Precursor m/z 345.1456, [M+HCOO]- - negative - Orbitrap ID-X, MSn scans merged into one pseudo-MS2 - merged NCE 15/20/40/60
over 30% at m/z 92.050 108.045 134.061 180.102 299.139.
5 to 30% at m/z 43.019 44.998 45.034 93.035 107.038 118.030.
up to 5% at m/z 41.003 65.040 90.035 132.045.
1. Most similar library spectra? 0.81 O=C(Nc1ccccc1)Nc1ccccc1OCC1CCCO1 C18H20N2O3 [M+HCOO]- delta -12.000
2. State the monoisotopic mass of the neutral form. 300.1474
3. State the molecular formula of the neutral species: C17H20N2O3
4. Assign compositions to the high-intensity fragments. 299.139 C17H19N2O3-; 180.102 C10H14NO2-; 134.061 C8H8NO-; 108.045 C6H6NO-; 92.050 C6H6N-
5. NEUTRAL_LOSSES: CH2O2 (formic acid from the adduct) to 299.139
6. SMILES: C(=O)(Nc1ccccc1)Nc1ccccc1OCCOCC
